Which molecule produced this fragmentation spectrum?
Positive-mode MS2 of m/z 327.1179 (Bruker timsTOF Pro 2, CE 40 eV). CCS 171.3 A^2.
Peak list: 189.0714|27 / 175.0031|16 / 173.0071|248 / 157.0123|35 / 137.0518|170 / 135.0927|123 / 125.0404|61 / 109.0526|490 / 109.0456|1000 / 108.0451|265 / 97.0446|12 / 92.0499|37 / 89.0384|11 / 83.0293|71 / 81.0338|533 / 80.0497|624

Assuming [M+H]+, subtracting the adduct gives 327.1179 - 1.0073 = 326.1106 Da for the neutral.
Elemental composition C15H19FN2O3S (+1.8 ppm, RDBE 7), picked from 63 formulas within 10 ppm.
Product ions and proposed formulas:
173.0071 C7H6FO2S+, loss of C8H14N2O
109.0526 C6H7NO+, loss of C9H13FNO2S
109.0456 C7H6F+, loss of C8H14N2O3S; fluorobenzyl
81.0338 C5H5O+, loss of C10H15FN2O2S
80.0497 C5H6N+, loss of C10H14FNO3S
Bond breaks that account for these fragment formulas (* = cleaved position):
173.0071 *S(=O)(=O)c1cc(C)ccc1F
109.0456 *c1cc(C)ccc1F
81.0338 *C(*)c1ccco1
ID: Cc1ccc(F)c(S(=O)(=O)NCC(c2ccco2)N(C)C)c1  FORMULA: C15H19FN2O3S
